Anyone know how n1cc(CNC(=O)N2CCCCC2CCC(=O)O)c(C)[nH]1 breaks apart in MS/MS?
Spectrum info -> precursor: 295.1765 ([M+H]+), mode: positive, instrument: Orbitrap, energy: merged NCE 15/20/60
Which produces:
s >30%: m/z 140.1068	213.1235
m 5-30%: m/z 83.0601	95.0601	95.0852	138.0911	158.1174
w <5%: m/z 81.0696	96.0804	122.0961	184.0968	195.1127
